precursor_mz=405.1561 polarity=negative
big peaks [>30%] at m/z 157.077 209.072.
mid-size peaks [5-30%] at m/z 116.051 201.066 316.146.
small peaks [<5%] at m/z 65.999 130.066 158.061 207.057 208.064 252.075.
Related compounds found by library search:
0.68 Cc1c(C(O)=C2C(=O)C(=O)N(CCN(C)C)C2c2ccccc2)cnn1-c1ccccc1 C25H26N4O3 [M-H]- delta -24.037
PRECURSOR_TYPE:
[M+HCOO]-
Candidate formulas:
C21H28OS2 (-0.7 ppm), C21H20N4O2 (-2.0 ppm), C12H27F2N4O2PS (+5.2 ppm); 78 CHNOPSFCl formulas within 10 ppm
What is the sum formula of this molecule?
C21H20N4O2
Name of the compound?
(3S)-2-[1-(2-methylphenyl)-1H-pyrazole-4-carbonyl]-1,2,3,4-tetrahydroisoquinoline-3-carboxamide
Top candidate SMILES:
Cc1ccccc1-n1cc(C(=O)N2Cc3ccccc3CC2C(N)=O)cn1
Which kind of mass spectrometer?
Bruker timsTOF Pro 2
Energy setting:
40 eV
Collision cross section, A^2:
197.6
